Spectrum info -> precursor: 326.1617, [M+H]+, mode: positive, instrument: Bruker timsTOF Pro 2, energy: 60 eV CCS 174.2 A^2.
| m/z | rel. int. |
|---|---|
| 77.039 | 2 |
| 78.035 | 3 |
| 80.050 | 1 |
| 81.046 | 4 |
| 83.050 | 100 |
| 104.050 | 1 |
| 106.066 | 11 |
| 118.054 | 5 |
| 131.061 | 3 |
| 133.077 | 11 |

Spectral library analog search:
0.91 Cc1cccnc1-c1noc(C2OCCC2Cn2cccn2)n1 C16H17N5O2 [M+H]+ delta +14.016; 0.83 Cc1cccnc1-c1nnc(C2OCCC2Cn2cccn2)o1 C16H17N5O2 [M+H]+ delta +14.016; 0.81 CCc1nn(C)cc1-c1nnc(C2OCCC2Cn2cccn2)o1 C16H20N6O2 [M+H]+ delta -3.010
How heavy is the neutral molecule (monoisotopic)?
325.1539
Anyone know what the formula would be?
C17H19N5O2
Which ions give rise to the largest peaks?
133.077 C8H9N2+, 118.054 C7H6N2+, 106.066 C7H8N+, 83.050 C5H7O+, 81.046 C4H5N2+, 78.035 C5H4N+
Index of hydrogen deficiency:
11
Resolved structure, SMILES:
C1COC(c2nnc(-c3ncccc3CC)o2)C1Cn1cccn1
